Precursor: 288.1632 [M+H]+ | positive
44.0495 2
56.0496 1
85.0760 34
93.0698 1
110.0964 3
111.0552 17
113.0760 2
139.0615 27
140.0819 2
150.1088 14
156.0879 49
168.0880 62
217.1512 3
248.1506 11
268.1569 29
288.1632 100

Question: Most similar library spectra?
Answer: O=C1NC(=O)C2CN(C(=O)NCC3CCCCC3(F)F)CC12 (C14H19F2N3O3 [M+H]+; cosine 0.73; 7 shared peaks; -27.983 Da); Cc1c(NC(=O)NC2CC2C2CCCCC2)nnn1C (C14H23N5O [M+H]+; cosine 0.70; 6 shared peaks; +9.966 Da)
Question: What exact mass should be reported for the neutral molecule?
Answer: 287.1558
Question: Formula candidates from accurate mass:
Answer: C12H19F2N5O (+0.5 ppm), C14H23ClFN3 (-1.8 ppm), C9H20F3N5O2 (-3.4 ppm); 5 CHNOPSFCl formulas within 5 ppm
Question: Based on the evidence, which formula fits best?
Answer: C12H19F2N5O
Question: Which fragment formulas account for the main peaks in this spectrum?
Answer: 268.1569 C12H19FN5O+, 168.0880 C6H10N5O+, 156.0879 C5H10N5O+, 139.0615 C5H7N4O+, 85.0760 C4H9N2+
Question: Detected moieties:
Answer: urea
Question: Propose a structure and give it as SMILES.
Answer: Cc1c(NC(=O)NCC2CCCCC2(F)F)nnn1C
Question: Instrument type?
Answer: Orbitrap ID-X
Question: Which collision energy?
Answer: NCE 20
